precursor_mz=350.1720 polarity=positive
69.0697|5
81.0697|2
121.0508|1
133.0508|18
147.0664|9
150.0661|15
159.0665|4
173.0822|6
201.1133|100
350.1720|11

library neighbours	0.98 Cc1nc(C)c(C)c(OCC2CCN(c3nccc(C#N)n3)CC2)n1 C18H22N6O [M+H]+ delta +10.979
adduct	[M+H]+
formula	C18H19N7O
fragments	201.1133 C11H13N4+, 150.0661 C7H8N3O+, 133.0508 C6H5N4+
rdbe	13
smiles	Cc1cn2nc(OCC3CCN(c4nccc(C#N)n4)CC3)ccc2n1
name	2-{4-[({2-methylimidazo[1,2-b]pyridazin-6-yl}oxy)methyl]piperidin-1-yl}pyrimidine-4-carbonitrile
instrument	Orbitrap ID-X
collision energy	NCE 20/30/60 merged
